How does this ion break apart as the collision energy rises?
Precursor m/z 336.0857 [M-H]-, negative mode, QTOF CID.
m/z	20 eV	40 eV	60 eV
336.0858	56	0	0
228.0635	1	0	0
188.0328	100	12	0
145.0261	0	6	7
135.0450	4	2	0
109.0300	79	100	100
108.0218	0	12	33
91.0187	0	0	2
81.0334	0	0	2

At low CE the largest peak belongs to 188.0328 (C8H5F3NO-); by high CE, 109.0300 (C6H5O2-) is largest.
Main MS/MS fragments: 188.0328 C8H5F3NO-, 109.0300 C6H5O2-, 108.0218 C6H4O2-. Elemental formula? C17H14F3NO3. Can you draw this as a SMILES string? O=C(NCC1COc2ccccc2O1)c1ccc(C(F)(F)F)cc1.
